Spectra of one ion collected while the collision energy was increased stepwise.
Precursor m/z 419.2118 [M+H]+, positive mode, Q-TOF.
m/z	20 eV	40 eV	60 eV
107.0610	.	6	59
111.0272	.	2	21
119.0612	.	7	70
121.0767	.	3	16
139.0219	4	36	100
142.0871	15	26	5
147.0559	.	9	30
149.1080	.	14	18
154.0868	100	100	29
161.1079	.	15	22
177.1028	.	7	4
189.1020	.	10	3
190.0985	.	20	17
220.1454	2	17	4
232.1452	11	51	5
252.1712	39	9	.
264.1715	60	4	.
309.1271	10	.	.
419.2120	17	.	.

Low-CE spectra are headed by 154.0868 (C8H12NO2+); high-CE spectra are headed by 139.0219 (C7H7OS+).
Question: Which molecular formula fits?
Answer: C21H30N4O3S
Question: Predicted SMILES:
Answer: COCCN1C(=O)CC(CNC(=O)c2cc(C)sc2C)C1c1cnn(C(C)C)c1
